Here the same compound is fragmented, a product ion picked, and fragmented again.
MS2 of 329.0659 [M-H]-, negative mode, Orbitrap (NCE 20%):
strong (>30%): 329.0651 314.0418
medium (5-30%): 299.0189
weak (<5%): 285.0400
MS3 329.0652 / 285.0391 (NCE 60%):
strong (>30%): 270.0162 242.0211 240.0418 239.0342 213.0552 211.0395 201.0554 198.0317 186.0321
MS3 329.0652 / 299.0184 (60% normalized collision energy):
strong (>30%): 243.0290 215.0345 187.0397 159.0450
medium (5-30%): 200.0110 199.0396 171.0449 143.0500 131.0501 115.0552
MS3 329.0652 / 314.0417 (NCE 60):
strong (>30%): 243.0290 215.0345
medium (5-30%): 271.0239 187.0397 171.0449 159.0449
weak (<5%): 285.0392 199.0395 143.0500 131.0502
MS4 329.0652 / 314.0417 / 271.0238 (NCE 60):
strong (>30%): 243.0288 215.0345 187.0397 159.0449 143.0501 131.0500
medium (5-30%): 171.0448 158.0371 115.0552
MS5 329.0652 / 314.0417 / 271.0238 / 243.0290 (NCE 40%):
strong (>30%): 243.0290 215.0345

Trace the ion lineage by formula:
C17H13O7-, minus C2H4O gives C15H9O6-
C17H13O7-, minus C2H6 gives C15H7O7-
C17H13O7-, minus CH3 gives C16H10O7-, minus C2H3O gives C14H7O6-, minus CO gives C13H7O5-
{"formula": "C17H14O7", "class": "Anthraquinones", "smiles": "COc1c(O)cc2c(c1O)C(=O)c1c(cc(C)c(O)c1OC)C2=O", "name": "Aurantio-obtusin"}
